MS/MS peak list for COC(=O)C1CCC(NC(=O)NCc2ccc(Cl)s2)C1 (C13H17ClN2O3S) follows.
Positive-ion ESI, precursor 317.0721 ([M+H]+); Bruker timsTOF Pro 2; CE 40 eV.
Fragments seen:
tall:
130.9722	112.0762
medium:
95.0499	67.0553	138.0558	144.1029
short:
127.0758	69.0712	84.0817
